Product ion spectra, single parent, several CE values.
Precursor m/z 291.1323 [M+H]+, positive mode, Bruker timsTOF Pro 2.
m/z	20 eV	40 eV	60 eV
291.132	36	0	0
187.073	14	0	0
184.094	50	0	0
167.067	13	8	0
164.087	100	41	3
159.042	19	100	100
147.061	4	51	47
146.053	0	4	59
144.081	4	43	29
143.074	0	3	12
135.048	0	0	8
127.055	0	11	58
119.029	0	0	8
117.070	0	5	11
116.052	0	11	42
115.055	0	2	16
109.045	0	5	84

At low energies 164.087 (C10H11FN+) dominates the spectrum; 159.042 (C8H6F3+) does so at high energies.
fragments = 187.073 C10H10F3+; 184.094 C10H12F2N+; 164.087 C10H11FN+; 159.042 C8H6F3+; 147.061 C10H8F+; 115.055 C9H7+; 109.045 C7H6F+
formula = C13H17F3N2O2
smiles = CC(Cc1ccccc1C(F)(F)F)NC(=O)NCCO
